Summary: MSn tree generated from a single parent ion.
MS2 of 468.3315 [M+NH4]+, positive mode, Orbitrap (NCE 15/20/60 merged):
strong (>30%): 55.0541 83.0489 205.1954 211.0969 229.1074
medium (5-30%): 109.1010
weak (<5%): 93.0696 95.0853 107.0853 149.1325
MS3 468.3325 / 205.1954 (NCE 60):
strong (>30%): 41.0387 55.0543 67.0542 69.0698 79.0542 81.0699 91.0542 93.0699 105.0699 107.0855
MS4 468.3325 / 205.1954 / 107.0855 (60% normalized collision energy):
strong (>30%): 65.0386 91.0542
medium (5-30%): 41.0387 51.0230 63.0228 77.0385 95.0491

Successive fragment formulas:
C26H46NO6+, minus C11H21NO6 gives C15H25+, minus C7H14 gives C8H11+
Formula: C26H42O6
Smiles: C=C1CCCC2(C)CCC(C(C)(C)OC3OC(C)C(O)C(O)C3OC(=O)C(C)=CC)CC12
